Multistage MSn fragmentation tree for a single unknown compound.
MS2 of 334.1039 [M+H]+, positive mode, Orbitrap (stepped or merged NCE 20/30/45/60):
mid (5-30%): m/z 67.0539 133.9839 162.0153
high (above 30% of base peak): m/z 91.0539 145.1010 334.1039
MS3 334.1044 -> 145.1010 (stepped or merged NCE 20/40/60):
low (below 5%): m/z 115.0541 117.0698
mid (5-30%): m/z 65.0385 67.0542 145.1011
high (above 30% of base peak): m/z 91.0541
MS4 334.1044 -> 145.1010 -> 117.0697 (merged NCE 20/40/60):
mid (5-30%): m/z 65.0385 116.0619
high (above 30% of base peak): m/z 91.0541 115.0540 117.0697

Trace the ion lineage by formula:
C16H20N3OS2+ -(C5H7N3OS2)-> C11H13+ -(C2H4)-> C9H9+
Formula: C16H19N3OS2
Smiles: CCSc1nnc(NC(=O)C2(c3ccccc3)CCCC2)s1
